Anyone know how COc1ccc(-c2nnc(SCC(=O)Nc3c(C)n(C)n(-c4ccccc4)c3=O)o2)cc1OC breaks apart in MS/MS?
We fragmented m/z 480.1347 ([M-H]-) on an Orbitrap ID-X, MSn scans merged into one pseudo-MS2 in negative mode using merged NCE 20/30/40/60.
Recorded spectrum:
idx mz Relative Ion
1 57.9755 100 CNS-
2 205.0616 43 C10H9N2O3-
3 92.0505 34
4 237.0338 33 C10H9N2O3S-
5 190.0384 24 C9H6N2O3-
6 175.0148 23
7 406.1533 12
8 41.9983 12 CNO-
9 180.0664 10
10 189.0304 8 C9H5N2O3-
11 202.0982 7
12 480.1388 5
13 225.0779 4
14 287.1149 4
15 161.0356 4 C8H5N2O2-
16 120.0217 3 C7H4O2-
17 41.0143 2 CHN2-
18 109.0407 2 C5H5N2O-
